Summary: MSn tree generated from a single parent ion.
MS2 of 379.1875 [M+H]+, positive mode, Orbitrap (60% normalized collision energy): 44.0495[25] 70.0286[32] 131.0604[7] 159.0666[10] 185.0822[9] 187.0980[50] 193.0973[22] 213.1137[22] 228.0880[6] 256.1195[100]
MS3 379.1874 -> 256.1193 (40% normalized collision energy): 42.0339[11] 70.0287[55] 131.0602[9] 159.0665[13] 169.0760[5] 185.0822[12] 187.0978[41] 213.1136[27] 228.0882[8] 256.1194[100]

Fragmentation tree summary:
C20H23N6O2+ -(C7H9NO)-> C13H14N5O+
1. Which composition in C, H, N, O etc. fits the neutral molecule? C20H22N6O2
2. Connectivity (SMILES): COc1ccccc1NC(=O)NCCn1nc(-c2cnccn2)cc1C1CC1
